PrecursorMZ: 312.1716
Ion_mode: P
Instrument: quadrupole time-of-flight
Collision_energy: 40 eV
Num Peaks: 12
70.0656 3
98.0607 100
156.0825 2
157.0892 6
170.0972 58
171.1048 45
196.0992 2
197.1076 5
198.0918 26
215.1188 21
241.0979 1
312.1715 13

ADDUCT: [M+H]+
FORMULA: C18H21N3O2
SMILES: Cc1nc2ccccc2c(C)c1CC(=O)NC1CC(=O)N(C)C1
